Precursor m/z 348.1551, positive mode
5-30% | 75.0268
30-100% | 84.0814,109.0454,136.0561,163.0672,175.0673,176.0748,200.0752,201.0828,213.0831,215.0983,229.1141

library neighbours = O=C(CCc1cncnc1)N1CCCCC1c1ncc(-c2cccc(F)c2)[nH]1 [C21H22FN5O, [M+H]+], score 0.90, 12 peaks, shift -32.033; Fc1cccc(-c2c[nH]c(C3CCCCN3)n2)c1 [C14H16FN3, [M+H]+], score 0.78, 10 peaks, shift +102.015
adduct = [M+H]+
formula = C18H22FN3OS
precursor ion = C18H23FN3OS+
fragments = 215.0983 C13H12FN2+, 213.0831 C13H10FN2+, 201.0828 C12H10FN2+, 176.0748 C10H9FN2+, 175.0673 C10H8FN2+, 163.0672 C9H8FN2+, 109.0454 C7H6F+, 84.0814 C5H10N+
name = 1-{2-[5-(3-fluorophenyl)-1H-imidazol-2-yl]piperidin-1-yl}-2-(methylsulfanyl)propan-1-one
smiles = CSC(C)C(=O)N1CCCCC1c1ncc(-c2cccc(F)c2)[nH]1
instrument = Bruker timsTOF Pro 2
collision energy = 60 eV
ccs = 182.3
